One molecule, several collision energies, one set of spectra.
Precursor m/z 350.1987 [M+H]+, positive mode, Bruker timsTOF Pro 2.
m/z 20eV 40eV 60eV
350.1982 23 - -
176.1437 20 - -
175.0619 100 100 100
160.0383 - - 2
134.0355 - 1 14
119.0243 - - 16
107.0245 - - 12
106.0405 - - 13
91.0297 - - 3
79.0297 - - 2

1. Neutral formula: C20H23N5O
2. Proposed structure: O=C(Nc1ccc2nc(C)nn2c1)N1C(C)CC(c2ccccc2)C1C
3. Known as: 2,5-dimethyl-N-{2-methyl-[1,2,4]triazolo[1,5-a]pyridin-6-yl}-3-phenylpyrrolidine-1-carboxamide
